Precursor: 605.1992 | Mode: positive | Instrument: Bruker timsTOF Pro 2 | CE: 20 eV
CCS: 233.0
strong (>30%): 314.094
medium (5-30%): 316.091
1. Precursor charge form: [2M+Na]+
2. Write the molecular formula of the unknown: C14H17N3O2S
